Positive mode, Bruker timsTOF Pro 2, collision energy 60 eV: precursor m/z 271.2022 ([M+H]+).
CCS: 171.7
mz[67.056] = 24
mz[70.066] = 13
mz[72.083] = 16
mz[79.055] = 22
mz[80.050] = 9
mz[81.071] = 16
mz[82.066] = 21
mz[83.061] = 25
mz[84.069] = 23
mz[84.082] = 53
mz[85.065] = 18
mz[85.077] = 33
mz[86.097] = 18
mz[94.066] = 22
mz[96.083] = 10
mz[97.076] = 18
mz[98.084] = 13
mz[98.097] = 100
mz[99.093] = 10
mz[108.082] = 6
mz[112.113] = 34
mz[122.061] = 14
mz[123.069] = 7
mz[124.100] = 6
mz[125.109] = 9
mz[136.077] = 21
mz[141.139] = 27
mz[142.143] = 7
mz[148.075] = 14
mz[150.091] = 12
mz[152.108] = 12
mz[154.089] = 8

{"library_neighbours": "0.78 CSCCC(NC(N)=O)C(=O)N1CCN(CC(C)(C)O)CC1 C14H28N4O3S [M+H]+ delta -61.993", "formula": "C14H26N2O3", "fragments": "141.139 C8H17N2+, 112.113 C7H14N+, 98.097 C6H12N+, 85.077 C4H9N2+, 84.082 C5H10N+", "groups": "amide, alcohol, tertiary amine, piperazine", "smiles": "CC(C)(O)CN1CCN(C(=O)C2CCOCC2)CC1"}
